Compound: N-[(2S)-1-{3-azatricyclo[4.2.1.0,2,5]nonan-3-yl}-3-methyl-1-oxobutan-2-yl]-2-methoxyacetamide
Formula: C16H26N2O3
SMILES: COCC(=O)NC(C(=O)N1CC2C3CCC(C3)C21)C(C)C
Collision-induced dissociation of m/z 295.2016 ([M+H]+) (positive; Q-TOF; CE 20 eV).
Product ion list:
strong (>30%): 124.1129 [C8H14N+] 144.1028 [C7H14NO2+] 295.2018 [C16H27N2O3+]
medium (5-30%): 172.0974 [C8H14NO3+]
weak (<5%): 84.0812 [C5H10N+] 107.0860 [C8H11+]
Ion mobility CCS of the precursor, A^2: 169.7
